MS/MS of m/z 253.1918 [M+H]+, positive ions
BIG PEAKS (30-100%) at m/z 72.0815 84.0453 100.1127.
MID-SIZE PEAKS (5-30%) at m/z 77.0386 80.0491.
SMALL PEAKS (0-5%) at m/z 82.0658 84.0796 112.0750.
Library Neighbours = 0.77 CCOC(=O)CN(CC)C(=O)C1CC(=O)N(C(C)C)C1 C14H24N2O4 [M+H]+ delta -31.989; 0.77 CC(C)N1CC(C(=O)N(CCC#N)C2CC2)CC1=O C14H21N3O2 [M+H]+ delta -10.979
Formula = C14H24N2O2
Groups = amide; lactam
Name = N-cyclopropyl-5-oxo-1-(propan-2-yl)-N-propylpyrrolidine-3-carboxamide
Smiles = CCCN(C(=O)C1CC(=O)N(C(C)C)C1)C1CC1
Instrument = Bruker timsTOF Pro 2
Collision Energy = 60 eV
Ccs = 161.9
